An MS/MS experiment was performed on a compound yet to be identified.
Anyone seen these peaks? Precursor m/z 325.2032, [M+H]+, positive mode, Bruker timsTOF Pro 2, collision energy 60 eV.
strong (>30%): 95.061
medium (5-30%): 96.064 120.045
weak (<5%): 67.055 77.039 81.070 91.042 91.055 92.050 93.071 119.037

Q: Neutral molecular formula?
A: C19H24N4O
Q: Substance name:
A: 4-[(3aR,6aS)-octahydrocyclopenta[c]pyrrole-2-carbonyl]-N-[(1-methyl-1H-pyrazol-4-yl)methyl]aniline
Q: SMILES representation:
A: Cn1cc(CNc2ccc(C(=O)N3CC4CCCC4C3)cc2)cn1
